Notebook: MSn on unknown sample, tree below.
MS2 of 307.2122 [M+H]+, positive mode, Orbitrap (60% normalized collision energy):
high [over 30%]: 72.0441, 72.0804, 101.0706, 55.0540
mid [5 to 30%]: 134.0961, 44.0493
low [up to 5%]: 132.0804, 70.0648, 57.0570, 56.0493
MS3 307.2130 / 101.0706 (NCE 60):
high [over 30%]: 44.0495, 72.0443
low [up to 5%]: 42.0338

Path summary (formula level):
C16H27N4O2+, minus C12H18N2O gives C4H9N2O+
Proposed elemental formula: C16H26N4O2
2D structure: CC(C)C(N)C(=O)NCC(=O)NCCN(C)c1ccccc1
